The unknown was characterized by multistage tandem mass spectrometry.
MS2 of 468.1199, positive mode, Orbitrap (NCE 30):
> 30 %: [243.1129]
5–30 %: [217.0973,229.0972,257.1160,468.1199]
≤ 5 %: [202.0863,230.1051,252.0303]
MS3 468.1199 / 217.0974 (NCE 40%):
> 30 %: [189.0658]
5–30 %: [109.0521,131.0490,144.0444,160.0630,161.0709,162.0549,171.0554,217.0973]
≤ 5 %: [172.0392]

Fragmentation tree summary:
C21H21F3N3O4S+, minus C9H8F3NO2S gives C12H13N2O2+
In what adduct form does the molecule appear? [M+H]+
Which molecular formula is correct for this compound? C21H20F3N3O4S
What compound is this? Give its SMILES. CCOc1ccc(-c2ccc(=O)n(CCNS(=O)(=O)c3ccccc3C(F)(F)F)n2)cc1
